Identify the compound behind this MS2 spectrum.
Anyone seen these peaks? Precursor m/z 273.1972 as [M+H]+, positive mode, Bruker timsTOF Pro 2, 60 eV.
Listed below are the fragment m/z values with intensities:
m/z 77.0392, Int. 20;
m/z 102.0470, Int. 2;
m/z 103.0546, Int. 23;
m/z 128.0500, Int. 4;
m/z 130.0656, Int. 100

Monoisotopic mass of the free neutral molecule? 272.1889
Parent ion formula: C17H25N2O+
Peak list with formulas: 130.0656 C9H8N+; 128.0500 C9H6N+; 77.0392 C6H5+
m/z 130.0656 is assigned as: C9H8N+
What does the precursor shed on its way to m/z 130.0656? C8H17NO
Which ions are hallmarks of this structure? 77.0392 = phenyl
Anyone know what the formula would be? C17H24N2O
Degrees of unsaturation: 7
Functional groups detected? alcohol, tertiary amine, benzene ring, indole, piperidine
In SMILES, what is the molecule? c1cc(CN2CCC(CC)(CO)CC2)cc2[nH]ccc12
Proper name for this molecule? {4-ethyl-1-[(1H-indol-6-yl)methyl]piperidin-4-yl}methanol
